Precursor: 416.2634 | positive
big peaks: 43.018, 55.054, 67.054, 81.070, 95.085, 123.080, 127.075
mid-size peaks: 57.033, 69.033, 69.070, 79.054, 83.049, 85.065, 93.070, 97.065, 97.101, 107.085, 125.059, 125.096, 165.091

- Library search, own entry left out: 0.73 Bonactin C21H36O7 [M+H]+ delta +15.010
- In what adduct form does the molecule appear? [M+NH4]+
- Which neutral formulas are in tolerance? C19H40Cl2N2S (+1.6 ppm), C21H34O7 (-2.2 ppm), C17H39ClN4S2 (-2.2 ppm), C17H30F4N4O2 (-2.3 ppm); 31 CHNOPSFCl formulas within 5 ppm
- Give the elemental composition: C21H34O7
- Assign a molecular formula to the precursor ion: C21H38NO7+
- Fragment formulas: 127.075 C7H11O2+, 123.080 C8H11O+, 107.085 C8H11+, 95.085 C7H11+, 81.070 C6H9+, 67.054 C5H7+, 55.054 C4H7+, 43.018 C2H3O+
- Sum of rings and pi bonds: 5
- Best-matching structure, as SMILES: CC(=O)CC1CCC(C(C)C(=O)OC(CC)CC2CCC(C(C)C(=O)O)O2)O1
- Which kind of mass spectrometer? Orbitrap ID-X
- Which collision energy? 60% (normalized)
